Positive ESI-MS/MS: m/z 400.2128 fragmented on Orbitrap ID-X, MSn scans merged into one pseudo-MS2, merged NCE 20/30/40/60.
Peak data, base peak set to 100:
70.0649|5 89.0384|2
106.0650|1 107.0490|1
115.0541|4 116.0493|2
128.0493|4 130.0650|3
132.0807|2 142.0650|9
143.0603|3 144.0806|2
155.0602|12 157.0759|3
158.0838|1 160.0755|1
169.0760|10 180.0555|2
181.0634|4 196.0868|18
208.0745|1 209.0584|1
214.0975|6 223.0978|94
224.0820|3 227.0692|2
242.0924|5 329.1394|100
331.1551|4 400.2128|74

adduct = [M+H]+
formula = C24H25N5O
smiles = Cc1ccc(-n2ncc3c(=O)n(-c4ccc(CN5CCCC5)cc4)c(C)nc32)cc1
